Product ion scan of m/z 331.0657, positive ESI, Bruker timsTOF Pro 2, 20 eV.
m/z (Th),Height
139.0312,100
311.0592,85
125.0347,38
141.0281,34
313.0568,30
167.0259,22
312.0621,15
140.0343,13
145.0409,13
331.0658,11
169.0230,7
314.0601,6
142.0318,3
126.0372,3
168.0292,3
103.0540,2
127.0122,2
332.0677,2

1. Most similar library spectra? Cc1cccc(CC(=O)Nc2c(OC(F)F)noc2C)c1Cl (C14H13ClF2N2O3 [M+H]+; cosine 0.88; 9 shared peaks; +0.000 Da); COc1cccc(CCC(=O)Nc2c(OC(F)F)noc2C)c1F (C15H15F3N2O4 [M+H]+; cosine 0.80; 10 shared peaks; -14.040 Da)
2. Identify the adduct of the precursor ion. [M+H]+
3. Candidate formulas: C14H13ClF2N2O3 (+0.4 ppm), C8H16F5N2O2PS (-1.8 ppm), C17H15ClN2OS (-2.8 ppm); 98 CHNOPSFCl formulas within 10 ppm
4. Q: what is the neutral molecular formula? C14H13ClF2N2O3
5. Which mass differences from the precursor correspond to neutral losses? FH (hydrogen fluoride) to 311.0592
6. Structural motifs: amide, benzene ring, aryl chloride
7. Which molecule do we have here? 3-(2-chlorophenyl)-N-[3-(difluoromethoxy)-5-methyl-1,2-oxazol-4-yl]propanamide
8. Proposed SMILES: Cc1onc(OC(F)F)c1NC(=O)CCc1ccccc1Cl
